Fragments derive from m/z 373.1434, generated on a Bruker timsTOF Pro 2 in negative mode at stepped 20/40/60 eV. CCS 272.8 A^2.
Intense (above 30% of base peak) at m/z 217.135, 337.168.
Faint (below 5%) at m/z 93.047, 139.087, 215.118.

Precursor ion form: [M+Cl]-
Neutral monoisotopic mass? 338.1743
Predicted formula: C19H22N4O2
Which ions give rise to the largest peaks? 337.168 C19H21N4O2-; 217.135 C13H17N2O-
Total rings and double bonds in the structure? 11
Please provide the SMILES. O=C(NCC1CCCCN1C(=O)Nc1cccnc1)c1ccccc1
